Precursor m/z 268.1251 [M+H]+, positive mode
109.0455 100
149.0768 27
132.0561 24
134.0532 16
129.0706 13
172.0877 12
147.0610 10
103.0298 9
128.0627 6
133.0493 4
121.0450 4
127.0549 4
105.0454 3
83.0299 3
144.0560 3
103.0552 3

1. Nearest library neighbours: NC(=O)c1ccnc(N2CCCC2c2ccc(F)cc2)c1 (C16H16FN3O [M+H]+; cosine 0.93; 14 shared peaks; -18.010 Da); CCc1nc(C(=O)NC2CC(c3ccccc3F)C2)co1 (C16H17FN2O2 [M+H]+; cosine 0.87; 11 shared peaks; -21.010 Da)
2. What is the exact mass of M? 267.1172
3. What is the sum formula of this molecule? C16H14FN3
4. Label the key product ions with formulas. 172.0877 C10H10N3+; 149.0768 C10H10F+; 147.0610 C10H8F+; 134.0532 C9H7F+; 132.0561 C7H6N3+; 129.0706 C10H9+; 109.0455 C7H6F+; 103.0298 C6H3N2+
5. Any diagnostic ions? 109.0455 = fluorobenzyl
6. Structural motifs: nitrile; benzene ring; pyridine; pyrrolidine; aryl fluoride
7. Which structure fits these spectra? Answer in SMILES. N#Cc1ccc(N2CCCC2c2ccc(F)cc2)nc1
8. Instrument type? Bruker timsTOF Pro 2
9. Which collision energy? 40 eV
10. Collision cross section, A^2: 163.1
